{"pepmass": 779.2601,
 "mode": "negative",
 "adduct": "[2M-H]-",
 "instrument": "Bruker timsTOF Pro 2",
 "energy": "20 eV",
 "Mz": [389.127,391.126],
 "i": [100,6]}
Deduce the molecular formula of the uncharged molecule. C20H23ClN2O4
Annotate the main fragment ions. 389.127 C20H22ClN2O4-
